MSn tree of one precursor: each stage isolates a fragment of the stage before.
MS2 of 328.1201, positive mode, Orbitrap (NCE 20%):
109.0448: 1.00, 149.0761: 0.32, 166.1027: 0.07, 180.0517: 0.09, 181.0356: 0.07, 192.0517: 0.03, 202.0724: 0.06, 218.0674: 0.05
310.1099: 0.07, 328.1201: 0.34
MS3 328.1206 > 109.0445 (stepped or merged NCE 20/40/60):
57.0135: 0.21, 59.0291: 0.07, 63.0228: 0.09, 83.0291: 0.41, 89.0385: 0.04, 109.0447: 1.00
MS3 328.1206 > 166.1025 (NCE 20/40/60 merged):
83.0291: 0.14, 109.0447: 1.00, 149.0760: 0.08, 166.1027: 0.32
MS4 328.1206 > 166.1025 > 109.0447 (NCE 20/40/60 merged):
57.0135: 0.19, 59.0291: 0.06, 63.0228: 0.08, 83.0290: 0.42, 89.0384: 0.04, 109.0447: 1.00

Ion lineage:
C16H15FN5O2+ -(C9H9N5O2)-> C7H6F+
C16H15FN5O2+ -(C6H2N4O2)-> C10H13FN+ -(C3H7N)-> C7H6F+
1. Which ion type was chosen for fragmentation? [M+H]+
2. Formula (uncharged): C16H14FN5O2
3. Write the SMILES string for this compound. O=C(c1[nH]nc2nc[nH]c(=O)c12)N(Cc1ccccc1F)C1CC1
